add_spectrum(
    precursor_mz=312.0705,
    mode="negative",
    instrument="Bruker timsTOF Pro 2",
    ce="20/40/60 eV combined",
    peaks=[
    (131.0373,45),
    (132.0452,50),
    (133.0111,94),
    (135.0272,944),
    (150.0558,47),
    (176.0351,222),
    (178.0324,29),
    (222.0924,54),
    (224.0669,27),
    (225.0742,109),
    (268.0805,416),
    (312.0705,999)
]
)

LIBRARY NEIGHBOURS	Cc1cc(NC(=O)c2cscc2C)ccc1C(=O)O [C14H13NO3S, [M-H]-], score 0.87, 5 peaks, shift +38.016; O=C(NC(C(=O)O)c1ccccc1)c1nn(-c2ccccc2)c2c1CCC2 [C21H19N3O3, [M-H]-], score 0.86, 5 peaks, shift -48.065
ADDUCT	[M-H]-
FORMULA	C17H15NO3S
PRECURSOR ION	C17H14NO3S-
GROUPS	carboxylic acid, amide, thioether, benzene ring
SMILES	O=C(O)c1cccc(CNC(=O)C2CSc3ccccc32)c1
